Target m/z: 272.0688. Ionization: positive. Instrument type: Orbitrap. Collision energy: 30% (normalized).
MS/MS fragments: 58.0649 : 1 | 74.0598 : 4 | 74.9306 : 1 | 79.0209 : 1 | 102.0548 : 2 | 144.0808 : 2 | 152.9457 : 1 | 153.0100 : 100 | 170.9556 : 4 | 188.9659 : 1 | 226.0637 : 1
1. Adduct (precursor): [M+H]+
2. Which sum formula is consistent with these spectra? C12H14ClNO4
3. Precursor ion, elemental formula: C12H15ClNO4+
4. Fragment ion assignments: 153.0100 C8H6ClO+, 74.0598 C3H8NO+
5. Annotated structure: Cc1ccc(C(=O)NCC(C)(O)C(=O)O)cc1Cl
